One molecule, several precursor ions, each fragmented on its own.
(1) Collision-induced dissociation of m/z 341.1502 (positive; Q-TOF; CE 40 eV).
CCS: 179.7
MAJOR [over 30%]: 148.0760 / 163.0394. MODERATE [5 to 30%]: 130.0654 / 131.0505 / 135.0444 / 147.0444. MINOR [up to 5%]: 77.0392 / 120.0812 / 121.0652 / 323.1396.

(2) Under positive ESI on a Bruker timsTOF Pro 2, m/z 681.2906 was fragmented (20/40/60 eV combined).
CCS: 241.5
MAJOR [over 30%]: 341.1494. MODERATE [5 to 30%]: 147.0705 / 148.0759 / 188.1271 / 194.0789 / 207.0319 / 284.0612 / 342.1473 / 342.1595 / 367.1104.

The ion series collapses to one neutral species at 340.1429 from 341.1502 as [M+H]+; 340.1417 from 681.2906 as [2M+H]+.
Neutral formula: C19H20N2O4. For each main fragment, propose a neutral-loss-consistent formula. from the [M+H]+ precursor, 163.0394 C9H7O3+, 148.0760 C9H10NO+, 147.0444 C9H7O2+, 135.0444 C8H7O2+, 131.0505 C9H7O+. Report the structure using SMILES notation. Cc1cc(C(=O)O)cc(C(=O)N(C)C2CCOC2c2cccnc2)c1.
